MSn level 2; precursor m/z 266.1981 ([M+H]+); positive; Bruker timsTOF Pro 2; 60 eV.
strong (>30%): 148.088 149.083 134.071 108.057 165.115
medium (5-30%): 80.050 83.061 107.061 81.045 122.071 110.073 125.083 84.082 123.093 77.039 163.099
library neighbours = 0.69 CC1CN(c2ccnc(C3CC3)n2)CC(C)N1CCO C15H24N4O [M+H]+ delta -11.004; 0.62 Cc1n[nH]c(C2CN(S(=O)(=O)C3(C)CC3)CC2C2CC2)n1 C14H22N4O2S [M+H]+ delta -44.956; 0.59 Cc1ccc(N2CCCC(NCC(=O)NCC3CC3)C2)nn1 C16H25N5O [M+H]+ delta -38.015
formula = C13H23N5O
rdbe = 5
smiles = Cc1nnc(N2CC(C)N(CCO)C(C)C2)nc1C
name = 2-[(2R,6S)-4-(5,6-dimethyl-1,2,4-triazin-3-yl)-2,6-dimethylpiperazin-1-yl]ethan-1-ol
